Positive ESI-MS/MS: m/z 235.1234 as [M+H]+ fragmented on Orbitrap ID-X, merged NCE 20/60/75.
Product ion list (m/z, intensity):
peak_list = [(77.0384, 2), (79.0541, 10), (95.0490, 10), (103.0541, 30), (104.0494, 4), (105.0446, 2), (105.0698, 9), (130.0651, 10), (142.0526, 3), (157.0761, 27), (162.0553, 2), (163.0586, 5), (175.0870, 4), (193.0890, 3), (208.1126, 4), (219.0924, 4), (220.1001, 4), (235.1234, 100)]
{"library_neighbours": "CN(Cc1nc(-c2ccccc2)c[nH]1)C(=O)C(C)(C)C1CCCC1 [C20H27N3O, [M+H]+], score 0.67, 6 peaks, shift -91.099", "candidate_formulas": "C16H14N2 (+1.8 ppm), C8H15F5N2 (+2.5 ppm), C13H15FN2O (-3.1 ppm), C6H12F2N8 (+3.5 ppm), C8H18N4O2S (+4.6 ppm)", "formula": "C16H14N2", "precursor_ion": "C16H15N2+", "fragments": "220.1001 C15H12N2+; 219.0924 C15H11N2+; 157.0761 C10H9N2+; 79.0541 C6H7+", "neutral_losses": "CH3 (a methyl radical) to 220.1001; C6H6 (benzene) to 157.0761", "class": "Benzodiazines", "name": "6,7-Dimethyl-2-phenylquinoxaline", "smiles": "Cc1cc2ncc(-c3ccccc3)nc2cc1C"}
